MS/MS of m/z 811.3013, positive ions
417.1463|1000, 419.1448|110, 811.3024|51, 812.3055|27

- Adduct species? [2M+Na]+
- Mass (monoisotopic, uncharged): 394.1562
- What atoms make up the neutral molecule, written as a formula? C19H26N2O5S
- Looking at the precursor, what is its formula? C38H52N4NaO10S2+
- Which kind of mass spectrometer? Bruker timsTOF Pro 2
- Which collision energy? stepped 20/40/60 eV
- CCS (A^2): 268.1
